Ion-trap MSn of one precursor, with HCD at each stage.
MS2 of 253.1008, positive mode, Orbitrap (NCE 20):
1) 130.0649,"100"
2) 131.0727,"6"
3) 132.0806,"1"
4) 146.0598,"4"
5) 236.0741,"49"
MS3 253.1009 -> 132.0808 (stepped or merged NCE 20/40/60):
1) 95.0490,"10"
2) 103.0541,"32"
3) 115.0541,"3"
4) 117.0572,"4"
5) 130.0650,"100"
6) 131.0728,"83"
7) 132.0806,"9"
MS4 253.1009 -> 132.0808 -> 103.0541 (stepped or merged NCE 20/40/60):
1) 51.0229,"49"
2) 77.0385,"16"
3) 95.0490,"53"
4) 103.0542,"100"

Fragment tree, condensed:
C12H17N2O2S+ -(C3H7NO2S)-> C9H10N+ -(CH3N)-> C8H7+
By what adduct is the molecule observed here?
[M+H]+
Assigned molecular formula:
C12H16N2O2S
Top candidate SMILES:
NC1c2ccccc2CC1NS(=O)(=O)C1CC1
